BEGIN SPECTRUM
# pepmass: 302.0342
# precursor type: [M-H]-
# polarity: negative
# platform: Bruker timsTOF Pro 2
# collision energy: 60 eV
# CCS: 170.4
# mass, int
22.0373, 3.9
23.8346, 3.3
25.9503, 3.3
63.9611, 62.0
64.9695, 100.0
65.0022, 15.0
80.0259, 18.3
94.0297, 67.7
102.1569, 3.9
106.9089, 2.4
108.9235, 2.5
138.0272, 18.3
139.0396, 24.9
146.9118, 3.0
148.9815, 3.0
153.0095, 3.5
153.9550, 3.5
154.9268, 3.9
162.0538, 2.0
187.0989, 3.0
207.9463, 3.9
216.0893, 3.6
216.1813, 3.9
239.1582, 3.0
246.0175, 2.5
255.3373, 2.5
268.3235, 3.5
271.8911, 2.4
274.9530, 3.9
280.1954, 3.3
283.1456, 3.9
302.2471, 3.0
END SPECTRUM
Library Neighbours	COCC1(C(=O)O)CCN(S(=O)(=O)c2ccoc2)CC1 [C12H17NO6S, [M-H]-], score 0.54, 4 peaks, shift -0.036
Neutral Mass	303.0413
Candidate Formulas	C11H13NO7S (+0.7 ppm), C9H15F2NO4S2 (+1.4 ppm), C15H5F4N3 (-1.6 ppm), C14H13Cl2F2N (+7.1 ppm); 59 CHNOPSFCl formulas within 10 ppm
Formula	C11H13NO7S
Fragments	139.0396 C7H7O3-; 64.9695 HO2S-; 63.9611 O2S-
Smiles	COC(=O)c1cc(S(=O)(=O)N2CC(C(=O)O)C2)oc1C
